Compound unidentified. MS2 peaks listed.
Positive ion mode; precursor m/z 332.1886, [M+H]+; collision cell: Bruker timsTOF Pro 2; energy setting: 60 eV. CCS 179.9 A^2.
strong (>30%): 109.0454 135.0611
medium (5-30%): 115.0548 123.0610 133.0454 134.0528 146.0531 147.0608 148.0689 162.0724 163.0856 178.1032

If [M+H]+ is correct, the neutral compound is 332.1886 - 1.0073 = 331.1813 Da.
Neutral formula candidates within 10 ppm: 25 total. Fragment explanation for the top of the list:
C17H22FN5O +1.5 ppm, 100%
C14H23F2N5O2 -2.0 ppm, 77%
C14H26FN5OS -8.7 ppm, 73%
The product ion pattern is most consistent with C17H22FN5O (mass error +1.5 ppm, RDBE 9).
Fragment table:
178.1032 C11H13FN+, loss of C6H10N4O
148.0689 C10H9F+, loss of C7H14N5O
147.0608 C10H8F+, loss of C7H15N5O
135.0611 C9H8F+, loss of C8H15N5O
133.0454 C9H6F+, loss of C8H17N5O
123.0610 C8H8F+, loss of C9H15N5O
109.0454 C7H6F+, loss of C10H17N5O; fluorobenzyl
Annotation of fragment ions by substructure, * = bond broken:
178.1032 *N1CCC(C)C1c1cccc(F)c1
148.0689 *CC(C)C(*)c1cccc(F)c1
147.0608 *CC(C)C(*)c1cccc(F)c1
135.0611 *C(C)C(*)c1cccc(F)c1
This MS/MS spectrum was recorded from C(=O)(NCc1cn(CC)nn1)N1CCC(C)C1c1cccc(F)c1, which has the formula C17H22FN5O.
